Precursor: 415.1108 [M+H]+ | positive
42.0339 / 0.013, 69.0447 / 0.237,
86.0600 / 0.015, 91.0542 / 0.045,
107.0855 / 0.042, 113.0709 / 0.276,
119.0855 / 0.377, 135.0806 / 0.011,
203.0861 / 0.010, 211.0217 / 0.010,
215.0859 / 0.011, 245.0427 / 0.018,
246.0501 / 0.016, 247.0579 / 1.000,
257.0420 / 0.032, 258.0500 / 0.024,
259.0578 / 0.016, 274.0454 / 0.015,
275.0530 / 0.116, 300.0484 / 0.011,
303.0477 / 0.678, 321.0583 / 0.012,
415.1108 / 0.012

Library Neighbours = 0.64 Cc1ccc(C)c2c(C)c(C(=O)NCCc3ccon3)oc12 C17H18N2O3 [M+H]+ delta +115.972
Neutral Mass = 414.1038
Candidate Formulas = C24H18N2O3S (-0.7 ppm), C19H21F2O6P (-2.1 ppm), C11H23ClF3N4O5P (-2.8 ppm); 118 CHNOPSFCl formulas within 5 ppm
Formula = C24H18N2O3S
Groups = benzene ring; morpholine; thiophene
Smiles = O=c1nc(N2CCOCC2)oc2c(-c3cccc4c3sc3ccccc34)cccc12
Name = LTURM34
Instrument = Orbitrap ID-X
Collision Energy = NCE 60
